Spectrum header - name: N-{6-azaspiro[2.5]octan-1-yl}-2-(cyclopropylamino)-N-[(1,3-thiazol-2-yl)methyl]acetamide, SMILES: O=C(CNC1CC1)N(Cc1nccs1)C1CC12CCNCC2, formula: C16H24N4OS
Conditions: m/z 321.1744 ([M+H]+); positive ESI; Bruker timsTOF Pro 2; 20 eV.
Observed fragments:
MZ 108.081 INT 45 "C7H10N+"
MZ 110.097 INT 30 "C7H12N+"
MZ 115.033 INT 9 "C4H7N2S+"
MZ 127.033 INT 6 "C5H7N2S+"
MZ 179.065 INT 7 "C9H11N2S+"
MZ 207.096 INT 8 "C11H15N2S+"
MZ 212.086 INT 11 "C9H14N3OS+"
MZ 214.102 INT 16
MZ 224.123 INT 21 "C11H18N3S+"
MZ 262.102 INT 10 "C13H16N3OS+"
MZ 303.164 INT 14 "C16H23N4S+"
MZ 321.175 INT 100 "C16H25N4OS+"
